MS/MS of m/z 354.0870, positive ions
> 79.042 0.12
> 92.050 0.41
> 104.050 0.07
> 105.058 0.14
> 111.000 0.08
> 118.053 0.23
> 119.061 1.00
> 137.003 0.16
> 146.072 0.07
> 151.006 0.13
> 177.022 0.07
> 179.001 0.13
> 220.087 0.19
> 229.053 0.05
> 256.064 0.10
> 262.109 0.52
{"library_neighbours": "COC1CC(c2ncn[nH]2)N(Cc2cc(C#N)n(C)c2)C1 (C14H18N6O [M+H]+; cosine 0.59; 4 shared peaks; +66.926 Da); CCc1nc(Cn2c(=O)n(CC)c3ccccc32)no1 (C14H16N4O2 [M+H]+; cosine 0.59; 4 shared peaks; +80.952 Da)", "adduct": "[M+H]+", "candidate_formulas": "C18H15ClF3NO (+0.8 ppm), C13H15N5O5S (+0.9 ppm), C16H12ClN7O (+1.5 ppm), C14H19F3NO2PS (-8.2 ppm); 109 CHNOPSFCl formulas within 10 ppm", "formula": "C16H12ClN7O", "groups": "benzene ring; pyridine; aryl chloride", "smiles": "Clc1ccc(-c2noc(Cn3nnnc3Cc3ccccn3)n2)cc1", "instrument": "Bruker timsTOF Pro 2", "collision_energy": "40 eV", "ccs": "188.7"}
